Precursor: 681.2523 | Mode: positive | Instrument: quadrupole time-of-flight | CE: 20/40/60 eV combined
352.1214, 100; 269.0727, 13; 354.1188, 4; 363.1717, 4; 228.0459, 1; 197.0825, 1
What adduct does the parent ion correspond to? [2M+Na]+. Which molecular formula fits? C16H19N5OS. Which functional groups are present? lactam, thioether, benzene ring. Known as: 3-{[(1-cyclopropyl-1H-1,2,3,4-tetrazol-5-yl)methyl]sulfanyl}-1-(4-methylphenyl)pyrrolidin-2-one. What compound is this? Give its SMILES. Cc1ccc(N2CCC(SCc3nnnn3C3CC3)C2=O)cc1.
